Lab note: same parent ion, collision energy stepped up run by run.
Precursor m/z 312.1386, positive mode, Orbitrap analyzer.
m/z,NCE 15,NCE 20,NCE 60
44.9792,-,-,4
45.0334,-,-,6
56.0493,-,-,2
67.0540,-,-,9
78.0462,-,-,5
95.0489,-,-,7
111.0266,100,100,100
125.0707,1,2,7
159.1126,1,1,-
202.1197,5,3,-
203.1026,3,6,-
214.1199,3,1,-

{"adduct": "[M+H]+", "fragments": "111.0266 C6H7S+", "formula": "C14H21N3O3S", "smiles": "COCC(=O)N1CCN(C(=O)NCc2ccc(C)s2)CC1"}
